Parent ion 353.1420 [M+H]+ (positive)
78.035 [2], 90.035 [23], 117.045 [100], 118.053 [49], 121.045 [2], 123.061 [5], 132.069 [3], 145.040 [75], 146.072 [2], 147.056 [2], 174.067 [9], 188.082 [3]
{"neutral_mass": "352.1336", "candidate_formulas": "C11H21F5N4OS (-2.6 ppm), C19H17FN4O2 (+3.3 ppm), C16H21FN4O2S (-6.3 ppm), C12H22F2N6S2 (+9.0 ppm); 77 CHNOPSFCl formulas within 10 ppm", "formula": "C19H17FN4O2", "fragments": "145.040 C8H5N2O+, 123.061 C8H8F+, 118.053 C7H6N2+, 117.045 C7H5N2+", "name": "3-(4-fluoro-2-methylphenyl)-4-{imidazo[1,2-a]pyridine-7-carbonyl}piperazin-2-one", "smiles": "Cc1cc(F)ccc1C1C(=O)NCCN1C(=O)c1ccn2ccnc2c1", "instrument": "Bruker timsTOF Pro 2", "collision_energy": "60 eV", "ccs": "180.3"}
